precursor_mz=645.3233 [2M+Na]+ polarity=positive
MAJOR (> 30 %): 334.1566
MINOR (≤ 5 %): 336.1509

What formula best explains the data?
C15H25N3O2S
MS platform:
Bruker timsTOF Pro 2
Which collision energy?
40 eV
CCS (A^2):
243.5
